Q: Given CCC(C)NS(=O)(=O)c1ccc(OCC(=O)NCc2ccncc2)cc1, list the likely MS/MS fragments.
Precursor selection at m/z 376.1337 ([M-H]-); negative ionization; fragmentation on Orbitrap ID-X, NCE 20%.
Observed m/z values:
```text
- 44.9977: 20
- 148.0400: 40 [C8H6NO2-]
- 227.0858: 21 [C10H15N2O2S-]
- 228.0699: 100 [C10H14NO3S-]
- 280.0869: 7
- 316.1124: 19 [C16H18N3O2S-]
- 318.1286: 76 [C16H20N3O2S-]
- 376.1348: 61 [C18H22N3O4S-]
```
